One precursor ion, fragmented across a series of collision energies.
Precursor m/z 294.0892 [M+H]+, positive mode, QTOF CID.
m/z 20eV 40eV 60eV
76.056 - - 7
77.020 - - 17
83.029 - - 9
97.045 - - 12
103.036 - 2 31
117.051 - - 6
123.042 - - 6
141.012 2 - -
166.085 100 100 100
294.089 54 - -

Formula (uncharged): C11H14F3N3OS. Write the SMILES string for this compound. O=C(CN1CCCC(C(F)(F)F)C1)Nc1nccs1.
